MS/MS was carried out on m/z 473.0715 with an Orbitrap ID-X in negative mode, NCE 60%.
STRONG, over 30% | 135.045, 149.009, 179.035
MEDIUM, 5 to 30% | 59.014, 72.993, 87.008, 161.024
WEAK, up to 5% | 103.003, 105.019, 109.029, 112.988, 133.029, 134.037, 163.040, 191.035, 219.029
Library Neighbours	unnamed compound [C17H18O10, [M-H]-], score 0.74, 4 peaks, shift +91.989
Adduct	[M-H]-
Candidate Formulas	C14H22N2O14S (-0.8 ppm), C17H26ClF2N2O3PS2 (+1.8 ppm), C22H18O12 (-2.2 ppm), C16H28Cl2F3O4PS (+2.7 ppm); 237 CHNOPSFCl formulas within 5 ppm
Formula	C22H18O12
Precursor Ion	C22H17O12-
Diagnostic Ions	179.035 = caffeate; 163.040 = coumarate; 59.014 = acetate or sugar cross-ring ion
Class	Carboxylic acids and derivatives / Tetracarboxylic acids and derivatives
Np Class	Shikimates and Phenylpropanoids > Phenylpropanoids (C6-C3)
Groups	carboxylic acid, ester, phenol, benzene ring
Smiles	O=C(C=Cc1ccc(O)c(O)c1)OC(C(=O)O)C(OC(=O)C=Cc1ccc(O)c(O)c1)C(=O)O
Name	Chicoric acid
